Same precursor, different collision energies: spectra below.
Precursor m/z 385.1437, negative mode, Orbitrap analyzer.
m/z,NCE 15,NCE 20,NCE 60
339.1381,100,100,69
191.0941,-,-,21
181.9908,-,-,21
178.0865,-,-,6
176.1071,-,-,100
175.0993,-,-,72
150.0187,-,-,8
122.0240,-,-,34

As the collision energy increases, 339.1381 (C16H23N2O4S-) gives way to 176.1071 (C11H14NO-) as the dominant ion.
Q: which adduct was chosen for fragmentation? [M+HCOO]-
What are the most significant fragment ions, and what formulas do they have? 339.1381 C16H23N2O4S-, 181.9908 C7H4NO3S-, 176.1071 C11H14NO-
Deduce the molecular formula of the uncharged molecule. C16H24N2O4S
Elucidated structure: CC(C)(C)C(=O)Nc1ccc(S(=O)(=O)NCC2CCCO2)cc1
